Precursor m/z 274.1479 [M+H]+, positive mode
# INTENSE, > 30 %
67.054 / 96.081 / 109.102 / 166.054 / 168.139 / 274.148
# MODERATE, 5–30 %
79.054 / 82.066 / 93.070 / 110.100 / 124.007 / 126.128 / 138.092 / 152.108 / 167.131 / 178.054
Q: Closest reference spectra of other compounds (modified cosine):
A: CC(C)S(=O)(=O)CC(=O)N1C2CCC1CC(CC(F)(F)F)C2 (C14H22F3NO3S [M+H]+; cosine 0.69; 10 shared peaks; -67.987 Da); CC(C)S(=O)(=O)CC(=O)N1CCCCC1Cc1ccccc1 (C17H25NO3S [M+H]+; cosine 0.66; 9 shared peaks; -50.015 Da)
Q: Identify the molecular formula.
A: C13H23NO3S
Q: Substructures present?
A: amide, sulfone, piperidine
Q: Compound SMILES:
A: CC(C)S(=O)(=O)CC(=O)N1CCCC2CCCC21
Q: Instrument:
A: Bruker timsTOF Pro 2
Q: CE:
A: 20/40/60 eV combined
Q: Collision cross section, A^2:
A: 160.2
